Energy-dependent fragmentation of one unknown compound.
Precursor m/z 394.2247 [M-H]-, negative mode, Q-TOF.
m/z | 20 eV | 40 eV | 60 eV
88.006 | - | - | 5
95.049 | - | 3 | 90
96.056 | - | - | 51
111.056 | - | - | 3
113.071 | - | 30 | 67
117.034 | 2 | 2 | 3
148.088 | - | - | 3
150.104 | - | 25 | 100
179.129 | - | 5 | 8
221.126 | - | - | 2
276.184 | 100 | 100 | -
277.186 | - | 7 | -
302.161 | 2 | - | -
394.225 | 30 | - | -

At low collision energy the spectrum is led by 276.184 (C14H22N5O-); at high energy, 150.104 (C8H12N3-) takes over.
1. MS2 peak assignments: 276.184 C14H22N5O-; 150.104 C8H12N3-; 113.071 C5H9N2O-; 96.056 C4H6N3-; 95.049 C6H7O-
2. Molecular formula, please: C22H29N5O2
3. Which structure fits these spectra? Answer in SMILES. O=C(NCCc1nnc2n1CCCCC2)C1CCCN1C(=O)Cc1ccccc1
